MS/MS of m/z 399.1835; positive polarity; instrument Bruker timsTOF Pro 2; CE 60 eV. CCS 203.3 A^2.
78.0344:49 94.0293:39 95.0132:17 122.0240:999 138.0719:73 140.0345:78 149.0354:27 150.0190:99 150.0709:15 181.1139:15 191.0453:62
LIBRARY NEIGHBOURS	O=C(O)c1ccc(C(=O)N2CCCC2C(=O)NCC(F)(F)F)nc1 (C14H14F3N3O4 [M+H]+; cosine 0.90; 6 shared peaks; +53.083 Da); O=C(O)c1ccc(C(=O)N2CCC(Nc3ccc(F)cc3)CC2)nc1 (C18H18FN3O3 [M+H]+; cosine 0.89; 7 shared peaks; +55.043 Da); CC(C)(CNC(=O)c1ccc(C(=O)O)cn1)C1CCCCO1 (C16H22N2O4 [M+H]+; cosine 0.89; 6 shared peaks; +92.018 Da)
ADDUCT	[M+H]+
FORMULA	C21H23FN4O3
SMILES	c1cc(N2CCN(CC3(NC(=O)c4ccc(C(=O)O)cn4)CC3)CC2)ccc1F
